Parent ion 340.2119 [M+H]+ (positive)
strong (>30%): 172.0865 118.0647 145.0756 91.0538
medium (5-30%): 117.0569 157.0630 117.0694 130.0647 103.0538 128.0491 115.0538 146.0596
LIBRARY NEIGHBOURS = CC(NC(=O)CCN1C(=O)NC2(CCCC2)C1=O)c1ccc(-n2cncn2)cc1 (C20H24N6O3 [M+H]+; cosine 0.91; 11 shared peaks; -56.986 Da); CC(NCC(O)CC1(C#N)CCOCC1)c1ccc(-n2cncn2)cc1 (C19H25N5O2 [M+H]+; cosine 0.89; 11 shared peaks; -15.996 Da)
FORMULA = C19H25N5O
PRECURSOR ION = C19H26N5O+
FRAGMENTS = 172.0865 C10H10N3+, 118.0647 C8H8N+, 91.0538 C7H7+
GROUPS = secondary amine; nitrile; benzene ring
SMILES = CC(NCCCC1(C#N)CCOCC1)c1ccc(-n2cncn2)cc1
INSTRUMENT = Orbitrap ID-X
COLLISION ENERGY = NCE 60%
